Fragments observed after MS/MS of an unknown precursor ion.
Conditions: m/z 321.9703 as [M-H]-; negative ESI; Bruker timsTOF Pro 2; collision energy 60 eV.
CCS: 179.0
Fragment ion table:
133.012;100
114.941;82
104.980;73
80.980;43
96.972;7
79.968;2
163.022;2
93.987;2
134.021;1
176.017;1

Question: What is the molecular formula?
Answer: C11H11Cl2NO4S
Question: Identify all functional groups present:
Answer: carboxylic acid; amide; thiophene; aryl chloride
Question: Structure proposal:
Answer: O=C(NC1(C(=O)O)CCOCC1)c1cc(Cl)sc1Cl
